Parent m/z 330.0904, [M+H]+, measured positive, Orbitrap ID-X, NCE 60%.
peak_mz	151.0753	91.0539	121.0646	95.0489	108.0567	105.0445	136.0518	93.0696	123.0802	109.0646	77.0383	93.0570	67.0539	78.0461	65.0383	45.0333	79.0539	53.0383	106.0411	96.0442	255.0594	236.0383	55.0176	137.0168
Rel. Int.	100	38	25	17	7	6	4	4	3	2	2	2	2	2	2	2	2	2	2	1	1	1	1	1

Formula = C16H15N3O3S
Smiles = c1c(CSc2nc(=O)n3ccccc3n2)cc(OC)cc1OC
